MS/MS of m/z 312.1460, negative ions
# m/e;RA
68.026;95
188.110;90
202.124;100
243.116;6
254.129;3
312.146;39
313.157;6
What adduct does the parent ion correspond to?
[M-H]-
Empirical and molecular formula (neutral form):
C16H19N5O2
What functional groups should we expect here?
amide; benzene ring; piperidine
Enter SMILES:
O=C(NCc1ccc(C(=O)N2CCCCC2)cc1)c1c[nH]nn1
Instrument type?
Bruker timsTOF Pro 2
Collision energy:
40 eV
Collision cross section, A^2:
188.0
